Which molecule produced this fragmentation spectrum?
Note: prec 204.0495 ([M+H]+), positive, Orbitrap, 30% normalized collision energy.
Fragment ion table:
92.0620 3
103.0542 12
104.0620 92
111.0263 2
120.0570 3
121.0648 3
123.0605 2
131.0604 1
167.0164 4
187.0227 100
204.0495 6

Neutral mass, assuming [M+H]+: 204.0495 - 1.0073 = 203.0422 Da.
With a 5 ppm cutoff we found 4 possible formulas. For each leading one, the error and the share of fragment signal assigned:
C6H4F3N5 +1.7 ppm, 45%
C5H11F2NO3S -2.7 ppm, 0%
C8H10FNO2S +2.9 ppm, 100%
C7H9NO6 -3.8 ppm, 1%
m/z 104.0620 is explained by C8H10FNO2S as C8H8+; no subformula of C6H4F3N5 matches it.
The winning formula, C8H10FNO2S, shows a +2.9 ppm deviation and RDBE 4.
Proposed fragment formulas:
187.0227 C8H8FO2S+, loss of ammonia (H3N)
167.0164 C8H7O2S+, loss of FH4N
104.0620 C8H8+, loss of FH3NO2S
103.0542 C8H7+, loss of FH4NO2S
These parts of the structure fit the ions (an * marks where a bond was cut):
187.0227 *CCc1ccc(S(=O)(=O)F)cc1
167.0164 *CCc1ccc(S(*)(=O)=O)cc1
104.0620 *CCc1ccc(*)cc1
103.0542 *CCc1ccc(*)cc1
It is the C8H10FNO2S compound drawn as NCCc1ccc(S(=O)(=O)F)cc1.
